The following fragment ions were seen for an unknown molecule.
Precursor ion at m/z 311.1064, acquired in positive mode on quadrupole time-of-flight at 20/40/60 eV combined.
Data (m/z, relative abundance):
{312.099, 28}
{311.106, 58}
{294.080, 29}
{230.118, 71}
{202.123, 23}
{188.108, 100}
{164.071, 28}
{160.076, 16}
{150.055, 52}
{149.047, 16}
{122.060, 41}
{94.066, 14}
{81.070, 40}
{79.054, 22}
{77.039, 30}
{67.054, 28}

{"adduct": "[M+H]+", "formula": "C14H18N2O4S", "smiles": "COc1ccc(S(N)(=O)=O)cc1NC(=O)CC1C=CCC1"}
